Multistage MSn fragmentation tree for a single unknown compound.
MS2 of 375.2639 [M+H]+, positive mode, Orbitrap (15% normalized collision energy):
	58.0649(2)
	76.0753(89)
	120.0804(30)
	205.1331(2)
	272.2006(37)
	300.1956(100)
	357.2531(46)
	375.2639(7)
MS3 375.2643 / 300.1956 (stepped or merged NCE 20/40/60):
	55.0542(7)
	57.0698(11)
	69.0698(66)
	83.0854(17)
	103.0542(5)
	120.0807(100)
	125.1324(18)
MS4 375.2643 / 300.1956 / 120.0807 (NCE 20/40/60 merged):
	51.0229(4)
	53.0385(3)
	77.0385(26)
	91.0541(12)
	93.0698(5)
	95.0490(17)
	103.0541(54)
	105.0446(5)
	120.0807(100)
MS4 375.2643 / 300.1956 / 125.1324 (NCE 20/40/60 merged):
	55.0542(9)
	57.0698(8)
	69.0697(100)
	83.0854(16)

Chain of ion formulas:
C22H35N2O3+, minus C3H9NO gives C19H26NO2+, minus C11H16O2 gives C8H10N+
C22H35N2O3+, minus C3H9NO gives C19H26NO2+, minus C10H9NO2 gives C9H17+
formula: C22H34N2O3
smiles: C1CC(C(C)C)CCC1C(=O)NC(Cc1ccccc1)C(=O)NC(C)CO
